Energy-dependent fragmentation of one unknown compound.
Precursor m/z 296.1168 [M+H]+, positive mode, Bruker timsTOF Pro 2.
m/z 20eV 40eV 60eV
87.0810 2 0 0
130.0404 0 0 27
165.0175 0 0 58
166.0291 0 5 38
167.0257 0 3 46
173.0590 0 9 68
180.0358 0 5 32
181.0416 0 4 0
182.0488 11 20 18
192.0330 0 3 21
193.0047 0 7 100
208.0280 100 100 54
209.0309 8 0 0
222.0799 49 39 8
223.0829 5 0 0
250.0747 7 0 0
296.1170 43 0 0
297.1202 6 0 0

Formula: C14H18ClN3O2. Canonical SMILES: N(C(=O)C(CC)OCC)c1nc2cc(Cl)ccc2n1C.
